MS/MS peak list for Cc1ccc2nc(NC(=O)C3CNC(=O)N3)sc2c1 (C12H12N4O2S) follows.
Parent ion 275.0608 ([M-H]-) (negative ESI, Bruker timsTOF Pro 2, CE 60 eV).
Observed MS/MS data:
tall (30-100%): 136.022 [C7H6NS-]. medium (5-30%): 162.025 [C8H6N2S-], 163.034 [C8H7N2S-], 163.038, 161.023, 162.022, 148.021 [C8H6NS-], 163.031, 164.037.
Collision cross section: 164.8
